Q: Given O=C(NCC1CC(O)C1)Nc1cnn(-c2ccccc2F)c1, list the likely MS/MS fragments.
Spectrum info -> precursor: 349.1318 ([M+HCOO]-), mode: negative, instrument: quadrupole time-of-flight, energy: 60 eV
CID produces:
mz,intensity
82.0306,175
95.0304,999
96.0454,207
98.0600,79
102.0335,99
120.0255,332
147.0506,84
148.0424,597
148.0478,358
148.0535,83
149.0512,749
182.0391,156
CCS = 185.7
